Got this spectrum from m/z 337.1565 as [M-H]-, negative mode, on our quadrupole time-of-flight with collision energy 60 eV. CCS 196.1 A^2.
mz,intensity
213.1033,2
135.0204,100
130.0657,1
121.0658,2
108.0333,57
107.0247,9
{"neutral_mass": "338.1630", "precursor_ion": "C20H21N2O3-", "fragments": "135.0204 C6H3N2O2-, 108.0333 C5H4N2O-, 107.0247 C5H3N2O-", "formula": "C20H22N2O3", "rdbe": "11", "groups": "amide; benzene ring; pyridine", "smiles": "Cc1cccc(Oc2ccc(NC(=O)C3CC4CCC3O4)cn2)c1C", "name": "(1S,2R,4R)-N-[6-(2,3-dimethylphenoxy)pyridin-3-yl]-7-oxabicyclo[2.2.1]heptane-2-carboxamide"}
